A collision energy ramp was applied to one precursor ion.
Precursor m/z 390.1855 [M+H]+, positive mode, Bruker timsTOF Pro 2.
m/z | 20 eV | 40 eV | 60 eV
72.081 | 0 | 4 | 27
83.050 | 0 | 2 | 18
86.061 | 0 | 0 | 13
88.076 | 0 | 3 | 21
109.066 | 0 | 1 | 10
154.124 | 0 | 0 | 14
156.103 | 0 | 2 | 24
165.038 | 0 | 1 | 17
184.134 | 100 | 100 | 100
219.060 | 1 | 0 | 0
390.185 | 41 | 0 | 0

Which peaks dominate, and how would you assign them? 184.134 C10H18NO2+, 156.103 C8H14NO2+, 154.124 C9H16NO+, 109.066 C7H9O+, 88.076 C4H10NO+, 86.061 C4H8NO+, 83.050 C5H7O+, 72.081 C4H10N+
Determine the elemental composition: C20H27N3O3S
Give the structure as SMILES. c1c(-c2nnc(CN3CCOCC4(CCOCC4)C3)o2)sc2c1CCCC2
